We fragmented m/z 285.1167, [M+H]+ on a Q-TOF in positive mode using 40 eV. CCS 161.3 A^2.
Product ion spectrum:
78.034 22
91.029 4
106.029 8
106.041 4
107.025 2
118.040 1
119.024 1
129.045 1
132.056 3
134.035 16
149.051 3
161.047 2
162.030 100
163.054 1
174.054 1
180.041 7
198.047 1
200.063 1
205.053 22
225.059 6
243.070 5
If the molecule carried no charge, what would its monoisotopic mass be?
284.1085
Precursor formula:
C12H15F2N4O2+
Propose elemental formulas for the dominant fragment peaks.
205.053 C9H6FN4O+, 162.030 C7H4N3O2+, 78.034 C5H4N+
What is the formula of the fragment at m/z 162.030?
C7H4N3O2+
Neutral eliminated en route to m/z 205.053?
C3H9FO
Molecular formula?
C12H14F2N4O2
Equivalents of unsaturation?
7
Notes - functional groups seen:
amide; pyridine
Inferred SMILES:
n12cccc(C(=O)N(CC(F)F)C(C)C)c1n[nH]c2=O
